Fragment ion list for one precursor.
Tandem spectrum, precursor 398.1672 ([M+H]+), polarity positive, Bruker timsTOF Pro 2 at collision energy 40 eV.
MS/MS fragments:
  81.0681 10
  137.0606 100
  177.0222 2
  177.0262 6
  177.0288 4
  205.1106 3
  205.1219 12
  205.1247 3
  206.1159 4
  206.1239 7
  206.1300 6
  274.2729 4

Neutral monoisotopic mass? 397.1613. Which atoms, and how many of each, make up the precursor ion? C19H23F3N3O3+. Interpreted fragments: 205.1219 C13H17O2+, 81.0681 C6H9+. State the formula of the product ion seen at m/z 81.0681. C6H9+. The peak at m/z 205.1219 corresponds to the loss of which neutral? C6H6F3N3O. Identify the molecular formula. C19H22F3N3O3. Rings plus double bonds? 9. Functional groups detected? amide, methoxy, benzene ring, pyrazole, trifluoromethyl. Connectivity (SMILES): COc1ccc(CNC(=O)c2cnn(CC(F)(F)F)c2)cc1OC1CCCC1.
